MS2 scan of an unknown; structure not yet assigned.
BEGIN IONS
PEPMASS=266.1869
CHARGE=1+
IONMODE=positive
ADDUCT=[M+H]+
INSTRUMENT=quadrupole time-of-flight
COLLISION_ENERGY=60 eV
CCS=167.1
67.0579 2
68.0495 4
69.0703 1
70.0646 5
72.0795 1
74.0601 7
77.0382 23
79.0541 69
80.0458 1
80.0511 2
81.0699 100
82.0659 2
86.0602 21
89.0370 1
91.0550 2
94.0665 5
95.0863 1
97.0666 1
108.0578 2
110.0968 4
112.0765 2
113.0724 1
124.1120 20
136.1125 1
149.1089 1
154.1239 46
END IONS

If [M+H]+ is correct, the neutral compound is 266.1869 - 1.0073 = 265.1796 Da.
7 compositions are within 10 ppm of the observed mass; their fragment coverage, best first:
C14H23N3O2 +2.2 ppm, 99%
C7H20FN9O +8.1 ppm, 63%
C7H23N9S -0.3 ppm, 59%
Under C14H23N3O2, m/z 124.1120 reads as C8H14N+; under C7H20FN9O it has no valid formula.
Highest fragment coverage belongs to C14H23N3O2, which deviates by +2.2 ppm and has RDBE 5.
With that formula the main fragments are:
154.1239 C9H16NO+, loss of C5H8N2O
86.0602 C4H8NO+, loss of C10H16N2O
81.0699 C6H9+, loss of C8H15N3O2
79.0541 C6H7+, loss of C8H17N3O2
77.0382 C6H5+, loss of C8H19N3O2
Substructure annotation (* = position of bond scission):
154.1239 *CN1CCOC2(CCCC2)C1
81.0699 *CC1(*)CCCC1
79.0541 *CC1(*)CCCC1
The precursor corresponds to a C14H23N3O2 species with structure CC(C)c1nnc(CN2CCOC3(CCCC3)C2)o1.
